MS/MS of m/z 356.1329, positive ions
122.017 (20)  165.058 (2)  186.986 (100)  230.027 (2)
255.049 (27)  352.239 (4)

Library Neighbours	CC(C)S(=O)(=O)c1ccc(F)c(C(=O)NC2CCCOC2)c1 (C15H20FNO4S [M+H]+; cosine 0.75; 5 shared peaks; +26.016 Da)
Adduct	[M+H]+
Candidate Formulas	C17H22FNO4S (+0.7 ppm), C17H20ClF2N3O (-1.9 ppm), C10H17ClF3N9 (+2.4 ppm), C12H23ClFN5O2S (+3.2 ppm); 71 CHNOPSFCl formulas within 10 ppm
Formula	C17H22FNO4S
Smiles	c1(S(=O)(=O)C2CCCC2)ccc(F)c(C(=O)N2CCOCC2C)c1
Instrument	Bruker timsTOF Pro 2
Collision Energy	40 eV
Ccs	185.1
